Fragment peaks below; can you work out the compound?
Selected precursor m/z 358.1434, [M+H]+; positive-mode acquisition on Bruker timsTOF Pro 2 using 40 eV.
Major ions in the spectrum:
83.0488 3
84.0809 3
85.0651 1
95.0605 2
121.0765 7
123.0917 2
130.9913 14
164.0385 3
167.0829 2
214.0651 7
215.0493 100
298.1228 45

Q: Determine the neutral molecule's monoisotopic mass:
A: 357.1358
Q: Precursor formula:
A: C15H24N3O5S+
Q: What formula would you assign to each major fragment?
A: 298.1228 C13H20N3O3S+; 215.0493 C8H11N2O3S+; 214.0651 C8H12N3O2S+; 164.0385 C5H10NO3S+; 130.9913 C3H3N2O2S+; 121.0765 C7H9N2+
Q: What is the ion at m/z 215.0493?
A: C8H11N2O3S+
Q: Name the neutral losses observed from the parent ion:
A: C2H4O2 (acetic acid) to 298.1228
Q: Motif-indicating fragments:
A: 84.0809 = tetrahydropyridinium (piperidine type)
Q: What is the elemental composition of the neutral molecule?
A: C15H23N3O5S
Q: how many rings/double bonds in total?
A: 6
Q: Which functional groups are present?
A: carboxylic acid; sulfonamide; piperidine; pyrazole
Q: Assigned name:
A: 2-(1-{[1-(oxan-4-yl)-1H-pyrazol-4-yl]sulfonyl}piperidin-2-yl)acetic acid
Q: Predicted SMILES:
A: O=C(O)CC1CCCCN1S(=O)(=O)c1cnn(C2CCOCC2)c1
